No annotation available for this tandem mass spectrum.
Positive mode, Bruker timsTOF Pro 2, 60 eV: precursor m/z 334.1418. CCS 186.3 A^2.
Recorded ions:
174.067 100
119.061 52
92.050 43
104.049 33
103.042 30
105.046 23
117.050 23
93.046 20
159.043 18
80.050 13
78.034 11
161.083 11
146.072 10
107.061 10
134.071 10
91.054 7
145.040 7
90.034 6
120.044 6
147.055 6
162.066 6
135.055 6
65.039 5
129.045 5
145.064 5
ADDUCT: [M+H]+
NEUTRAL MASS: 333.1338
PRECURSOR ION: C17H16N7O+
FRAGMENTS: 174.067 C9H8N3O+, 104.049 C7H6N+, 92.050 C6H6N+
FORMULA: C17H15N7O
RDBE: 14
GROUPS: amide; benzene ring; pyrazole
SMILES: Cn1ncc(C(=O)Nc2ccc(-c3nnc[nH]3)cc2)c1-n1cccc1
